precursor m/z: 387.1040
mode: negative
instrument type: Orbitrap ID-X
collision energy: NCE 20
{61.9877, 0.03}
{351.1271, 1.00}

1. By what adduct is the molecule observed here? [M+Cl]-
2. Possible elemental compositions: C16H18F2N4O3 (-0.3 ppm), C9H18F2N10OS (-2.2 ppm), C13H19F3N4O4 (-3.5 ppm); 42 CHNOPSFCl formulas within 5 ppm
3. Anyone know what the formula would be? C16H18F2N4O3
4. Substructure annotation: amide, pyridine, pyrazole
5. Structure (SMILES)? Cc1c(C(=O)Nc2ccc(OC(F)F)nc2)cnn1C1CCOCC1
6. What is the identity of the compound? N-[6-(difluoromethoxy)pyridin-3-yl]-5-methyl-1-(oxan-4-yl)-1H-pyrazole-4-carboxamide
